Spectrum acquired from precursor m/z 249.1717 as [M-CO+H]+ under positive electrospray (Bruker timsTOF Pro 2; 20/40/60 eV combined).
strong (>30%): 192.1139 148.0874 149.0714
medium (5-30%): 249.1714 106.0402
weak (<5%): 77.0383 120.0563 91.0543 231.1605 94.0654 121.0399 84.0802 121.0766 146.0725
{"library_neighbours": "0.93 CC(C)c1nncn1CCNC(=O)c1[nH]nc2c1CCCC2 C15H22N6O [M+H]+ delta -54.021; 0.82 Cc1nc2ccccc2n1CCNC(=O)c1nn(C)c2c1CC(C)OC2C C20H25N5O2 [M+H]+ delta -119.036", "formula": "C14H20N4O2", "fragments": "192.1139 C10H14N3O+, 149.0714 C8H9N2O+, 148.0874 C8H10N3+, 106.0402 C5H4N3+", "smiles": "CC1(C)C(=O)NCCN1C(=O)c1[nH]nc2c1CCCC2"}
